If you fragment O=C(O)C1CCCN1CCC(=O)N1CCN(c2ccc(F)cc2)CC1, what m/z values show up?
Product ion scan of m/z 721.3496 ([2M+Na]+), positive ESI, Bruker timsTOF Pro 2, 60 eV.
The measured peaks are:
30-100%	150.052 [C6H9NNaO2+],372.169 [C18H24FN3NaO3+]
5-30%	138.053 [C5H9NNaO2+],164.069 [C7H11NNaO2+],326.164 [C17H22FN3NaO+]
